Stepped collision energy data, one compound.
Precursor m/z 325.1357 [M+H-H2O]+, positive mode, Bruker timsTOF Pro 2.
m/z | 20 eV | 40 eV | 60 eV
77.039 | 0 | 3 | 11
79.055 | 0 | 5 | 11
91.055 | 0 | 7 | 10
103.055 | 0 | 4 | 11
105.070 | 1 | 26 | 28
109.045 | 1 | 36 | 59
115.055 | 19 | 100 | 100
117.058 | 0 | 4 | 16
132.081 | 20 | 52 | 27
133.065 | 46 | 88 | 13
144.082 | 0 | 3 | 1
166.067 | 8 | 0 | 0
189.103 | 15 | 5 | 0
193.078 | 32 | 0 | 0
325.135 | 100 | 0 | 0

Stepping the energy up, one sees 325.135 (C19H18FN2O2+) lose its lead to 115.055 (C9H7+).
Key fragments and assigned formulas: 193.078 C10H10FN2O+, 133.065 C9H9O+, 117.058 C8H7N+, 115.055 C9H7+, 109.045 C7H6F+
What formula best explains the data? C19H19FN2O3
Structure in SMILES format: O=C(Cc1cccc(F)c1)NCC(=O)NC1c2ccccc2CC1O
